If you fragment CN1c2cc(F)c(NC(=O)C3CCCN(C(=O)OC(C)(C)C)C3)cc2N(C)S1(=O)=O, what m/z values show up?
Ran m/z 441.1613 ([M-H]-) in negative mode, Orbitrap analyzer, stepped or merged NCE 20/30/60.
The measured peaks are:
Strong, above 30% of base peak: 255.124,283.119 [C15H15N4O2-],377.198 [C19H26FN4O3-] | Medium, 5-30%: 41.998 [CNO-],57.034 [C3H5O-],73.065 [C4H9O-],166.078 [C8H9FN3-],228.113 [C13H14N3O-],241.109,257.140,277.146,355.177 [C19H23N4O3-],357.192 [C19H25N4O3-] | Weak, below 5%: 162.067,164.082,212.082 [C12H10N3O-],281.104,299.114 [C15H15N4O3-],441.160 [C19H26FN4O5S-]
